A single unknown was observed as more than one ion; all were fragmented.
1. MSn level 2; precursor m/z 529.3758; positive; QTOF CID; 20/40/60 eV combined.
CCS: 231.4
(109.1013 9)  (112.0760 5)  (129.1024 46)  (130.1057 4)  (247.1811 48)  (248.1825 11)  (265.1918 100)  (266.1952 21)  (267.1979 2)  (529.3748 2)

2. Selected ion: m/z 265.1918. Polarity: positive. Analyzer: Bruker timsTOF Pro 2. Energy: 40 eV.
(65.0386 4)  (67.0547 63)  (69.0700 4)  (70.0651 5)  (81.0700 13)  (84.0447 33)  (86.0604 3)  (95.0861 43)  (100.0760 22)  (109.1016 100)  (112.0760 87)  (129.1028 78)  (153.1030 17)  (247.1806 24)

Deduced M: 264.1843 from 529.3758 as [2M+H]+, 264.1845 from 265.1918 as [M+H]+.
Q: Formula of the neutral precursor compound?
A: C15H24N2O2
Q: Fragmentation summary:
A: from the [M+H]+ precursor, 129.1028 C6H13N2O+; 112.0760 C6H10NO+; 109.1016 C8H13+; 95.0861 C7H11+; 67.0547 C5H7+
Q: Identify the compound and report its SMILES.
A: O=C(CC1CC2CCC1C2)NCCC1CCC(=O)N1
Q: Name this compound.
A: 2-{bicyclo[2.2.1]heptan-2-yl}-N-{2-[(2S)-5-oxopyrrolidin-2-yl]ethyl}acetamide
